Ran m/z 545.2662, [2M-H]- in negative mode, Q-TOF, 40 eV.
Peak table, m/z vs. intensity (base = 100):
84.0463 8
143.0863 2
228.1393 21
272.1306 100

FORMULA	C16H19NO3
SMILES	Cc1ccc2c(c1)C(NC(=O)C1CC1C(=O)O)C(C)C2
